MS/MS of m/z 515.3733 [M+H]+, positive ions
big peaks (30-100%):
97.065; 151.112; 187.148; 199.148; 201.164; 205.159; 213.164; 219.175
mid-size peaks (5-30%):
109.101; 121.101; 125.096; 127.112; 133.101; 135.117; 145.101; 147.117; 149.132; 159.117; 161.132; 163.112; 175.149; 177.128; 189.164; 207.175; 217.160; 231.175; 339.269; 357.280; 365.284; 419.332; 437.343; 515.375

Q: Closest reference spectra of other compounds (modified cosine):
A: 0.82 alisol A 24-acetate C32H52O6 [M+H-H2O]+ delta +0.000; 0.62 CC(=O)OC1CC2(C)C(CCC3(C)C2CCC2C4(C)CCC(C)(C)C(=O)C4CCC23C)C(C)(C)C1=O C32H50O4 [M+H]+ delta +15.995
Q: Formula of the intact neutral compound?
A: C32H50O5
Q: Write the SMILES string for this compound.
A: CC(=O)OC(CC(C)C1=C2CC(O)C3C4(C)CCC(=O)C(C)(C)C4CCC3(C)C2(C)CC1)C1OC1(C)C
Q: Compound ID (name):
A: Alisol B 23-acetate
Q: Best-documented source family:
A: Alismataceae
Q: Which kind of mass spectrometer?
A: Orbitrap ID-X
Q: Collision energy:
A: NCE 20
